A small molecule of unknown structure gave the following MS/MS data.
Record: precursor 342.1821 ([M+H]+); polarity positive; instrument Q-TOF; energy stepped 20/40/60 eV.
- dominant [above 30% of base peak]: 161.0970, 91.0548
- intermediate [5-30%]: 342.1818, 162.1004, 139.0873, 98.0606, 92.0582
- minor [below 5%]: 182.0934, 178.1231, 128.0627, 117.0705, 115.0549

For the [M+H]+ case the neutral comes to 342.1821 - 1.0073 = 341.1748 Da.
41 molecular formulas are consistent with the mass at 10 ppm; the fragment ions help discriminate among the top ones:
C16H24FN3O4 -0.8 ppm, 100%
C19H23N3O3 +2.6 ppm, 100%
C13H24N7O2P +5.6 ppm, 97%
C16H27N3O3S -7.3 ppm, 100%
Candidate C19H23N3O3 preferred (+2.6 ppm, RDBE 10); candidates such as C16H24FN3O4 achieve the same coverage only with more heteroatom kinds.
My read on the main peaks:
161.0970 C11H13O+, loss of C8H11N3O2
139.0873 C7H11N2O+, loss of C12H13NO2
128.0627 C10H8+, loss of C9H16N3O3
117.0705 C9H9+, loss of C10H15N3O3
98.0606 C5H8NO+, loss of C14H16N2O2
91.0548 C7H7+, loss of C12H17N3O3; benzyl/tropylium
Each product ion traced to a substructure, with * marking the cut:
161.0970 *C(c1ccccc1)C1CCCO1
139.0873 *Nc1c(C)noc1C1CC1
98.0606 *NC(*)C1CCCO1
91.0548 *C(*)c1ccccc1
These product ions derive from Cc1noc(C2CC2)c1NC(=O)NC(c1ccccc1)C1CCCO1, molecular formula C19H23N3O3.
